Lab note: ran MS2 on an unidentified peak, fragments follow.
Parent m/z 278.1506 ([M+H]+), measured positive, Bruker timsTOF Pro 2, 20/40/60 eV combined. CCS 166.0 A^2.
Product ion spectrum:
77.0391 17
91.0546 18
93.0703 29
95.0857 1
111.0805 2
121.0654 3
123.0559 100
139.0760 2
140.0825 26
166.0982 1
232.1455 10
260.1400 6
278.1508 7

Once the [M+H]+ adduct is accounted for, M = 278.1506 - 1.0073 = 277.1433 Da.
Considering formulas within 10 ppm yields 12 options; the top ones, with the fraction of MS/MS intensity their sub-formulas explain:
C11H20FN3O4 -1.7 ppm, 32%
C14H19N3O3 +2.5 ppm, 100%
C8H20N7O2P +6.2 ppm, 100%
C12H16FN7 -6.5 ppm, 35%
C14H19F4N -7.4 ppm, 35%
Equal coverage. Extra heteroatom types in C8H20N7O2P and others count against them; C14H19N3O3 stands (+2.5 ppm, RDBE 7).
MS2 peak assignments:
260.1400 C14H18N3O2+, loss of water (H2O)
232.1455 C13H18N3O+, loss of formic acid (or H2O + CO) (CH2O2)
140.0825 C6H10N3O+, loss of C8H10O2
123.0559 C6H7N2O+, loss of C8H13NO2
121.0654 C8H9O+, loss of C6H11N3O2
93.0703 C7H9+, loss of C7H11N3O3
91.0546 C7H7+, loss of C7H13N3O3
77.0391 C6H5+, loss of C8H15N3O3
Suggested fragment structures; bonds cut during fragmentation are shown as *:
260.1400 *C(=O)C1CC2CC(NC(=O)c3[nH]nc(C)c3C)C2C1
232.1455 *C1CC2CC(NC(=O)c3[nH]nc(C)c3C)C2C1
140.0825 *NC(=O)c1[nH]nc(C)c1C
123.0559 *C(=O)c1[nH]nc(C)c1C
Output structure Cc1n[nH]c(C(=O)NC2CC3CC(C(=O)O)CC32)c1C, formula C14H19N3O3.
